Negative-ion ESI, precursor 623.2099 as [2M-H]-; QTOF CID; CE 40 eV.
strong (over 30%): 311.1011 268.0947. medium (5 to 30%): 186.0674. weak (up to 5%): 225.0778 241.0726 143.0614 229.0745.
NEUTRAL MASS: 312.1083
FORMULA: C13H12N8O2
PRECURSOR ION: C26H23N16O4-
SMILES: NC(=O)c1cc(C(=O)NCc2nnn[nH]2)nn1-c1ccccc1
